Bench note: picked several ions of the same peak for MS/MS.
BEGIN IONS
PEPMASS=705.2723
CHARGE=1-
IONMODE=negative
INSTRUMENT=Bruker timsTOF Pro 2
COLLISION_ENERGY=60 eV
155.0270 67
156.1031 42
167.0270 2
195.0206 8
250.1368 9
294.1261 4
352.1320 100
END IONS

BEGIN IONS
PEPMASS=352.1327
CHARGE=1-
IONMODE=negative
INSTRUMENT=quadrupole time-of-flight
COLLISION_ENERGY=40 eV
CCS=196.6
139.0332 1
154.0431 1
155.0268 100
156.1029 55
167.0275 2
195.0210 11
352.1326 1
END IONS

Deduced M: 353.1398 from 705.2723 as [2M-H]-; 353.1400 from 352.1327 as [M-H]-.
{"formula": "C18H24ClNO4", "fragments": "from the [2M-H]- precursor, 352.1320 C18H23ClNO4-; 294.1261 C16H21ClNO2-; 250.1368 C15H21ClN-; 156.1031 C8H14NO2-; 155.0270 C8H8ClO-", "smiles": "C1CCC(CCC(=O)O)CN1C(=O)COc1cc(C)c(Cl)c(C)c1"}
